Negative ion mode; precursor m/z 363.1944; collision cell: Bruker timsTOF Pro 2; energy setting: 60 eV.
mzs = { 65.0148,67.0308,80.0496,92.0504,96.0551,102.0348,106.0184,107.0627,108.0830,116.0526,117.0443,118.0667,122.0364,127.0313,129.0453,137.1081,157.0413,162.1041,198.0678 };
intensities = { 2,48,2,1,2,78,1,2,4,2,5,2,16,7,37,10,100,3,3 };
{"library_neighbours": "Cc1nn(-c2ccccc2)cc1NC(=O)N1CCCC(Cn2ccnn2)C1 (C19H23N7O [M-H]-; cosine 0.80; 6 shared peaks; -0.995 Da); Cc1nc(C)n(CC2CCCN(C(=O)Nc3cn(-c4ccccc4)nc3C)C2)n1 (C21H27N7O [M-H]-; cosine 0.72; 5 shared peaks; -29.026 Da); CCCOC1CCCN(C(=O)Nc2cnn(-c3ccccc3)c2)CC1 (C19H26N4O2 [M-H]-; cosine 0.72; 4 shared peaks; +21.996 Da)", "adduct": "[M-H]-", "candidate_formulas": "C20H24N6O (+1.4 ppm), C13H29N6O4P (+7.9 ppm), C20H29FN2OS (+8.8 ppm); 45 CHNOPSFCl formulas within 10 ppm", "formula": "C20H24N6O", "precursor_ion": "C20H23N6O-", "fragments": "122.0364 C5H4N3O-, 102.0348 C7H4N-, 67.0308 C3H3N2-", "smiles": "Cc1nn(-c2ccccc2)cc1NC(=O)N1CCC(Cn2cccn2)CC1"}
